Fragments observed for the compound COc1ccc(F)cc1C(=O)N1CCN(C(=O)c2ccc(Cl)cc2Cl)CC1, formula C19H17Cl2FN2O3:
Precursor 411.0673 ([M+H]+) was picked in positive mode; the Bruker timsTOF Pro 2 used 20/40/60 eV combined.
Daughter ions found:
strong (>30%): 153.0353
medium (5-30%): 172.9568 95.0295 110.0167 411.0673
weak (<5%): 97.0450
CCS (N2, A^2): 195.7
